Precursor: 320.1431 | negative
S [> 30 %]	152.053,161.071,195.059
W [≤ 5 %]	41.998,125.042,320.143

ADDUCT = [M-H]-
NEUTRAL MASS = 321.1511
CANDIDATE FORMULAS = C15H25ClFNO3 (-1.0 ppm), C16H23N3O2S (-2.2 ppm), C9H20FN9OS (+2.6 ppm), C14H17F2N7 (-3.0 ppm), C9H23N9S2 (-4.4 ppm); 16 CHNOPSFCl formulas within 5 ppm
FORMULA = C16H23N3O2S
SMILES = NC(=O)c1c(NC(=O)NC2CCCCC2)sc2c1CCCC2
NAME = 2-{[(cyclohexylamino)carbonyl]amino}-4,5,6,7-tetrahydro-1-benzothiophene-3-carboxamide
INSTRUMENT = Orbitrap ID-X
COLLISION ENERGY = 30% (normalized)
